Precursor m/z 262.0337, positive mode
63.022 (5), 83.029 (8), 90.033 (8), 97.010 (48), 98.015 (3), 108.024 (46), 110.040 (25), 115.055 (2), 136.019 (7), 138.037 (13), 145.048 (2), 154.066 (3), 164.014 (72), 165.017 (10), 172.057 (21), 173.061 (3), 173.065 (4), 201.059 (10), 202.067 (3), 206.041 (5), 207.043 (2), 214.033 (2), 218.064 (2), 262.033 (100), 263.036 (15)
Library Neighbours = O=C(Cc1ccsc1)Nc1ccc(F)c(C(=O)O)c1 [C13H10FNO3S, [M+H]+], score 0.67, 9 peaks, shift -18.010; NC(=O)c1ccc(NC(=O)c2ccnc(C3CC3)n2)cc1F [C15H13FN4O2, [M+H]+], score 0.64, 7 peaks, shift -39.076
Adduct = [M+H-CH3OH]+
Formula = C14H12FNO3S
Fragments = 164.014 C8H3FNO2+; 136.019 C7H3FNO+; 110.040 C6H5FN+; 108.024 C6H3FN+; 97.010 C5H5S+; 90.033 C6H4N+
Rdbe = 9
Smiles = COC(=O)c1ccc(F)c(NC(=O)Cc2cccs2)c1
Instrument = Bruker timsTOF Pro 2
Collision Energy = stepped 20/40/60 eV
Ccs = 154.6
